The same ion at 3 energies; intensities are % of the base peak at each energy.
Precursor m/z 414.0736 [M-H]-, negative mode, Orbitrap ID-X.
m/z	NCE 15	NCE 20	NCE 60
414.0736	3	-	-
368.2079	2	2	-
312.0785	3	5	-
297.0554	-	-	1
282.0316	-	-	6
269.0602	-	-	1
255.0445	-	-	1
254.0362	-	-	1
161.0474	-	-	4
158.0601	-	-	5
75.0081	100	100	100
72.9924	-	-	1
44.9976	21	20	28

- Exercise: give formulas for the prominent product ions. 75.0081 C2H3O3-, 44.9976 CHO2-
- Chemical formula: C21H18ClNO6
- Name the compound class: Benzoylindoles
- Identity: acemetacin
- SMILES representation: COc1ccc2c(c1)c(CC(=O)OCC(=O)O)c(C)n2C(=O)c1ccc(Cl)cc1
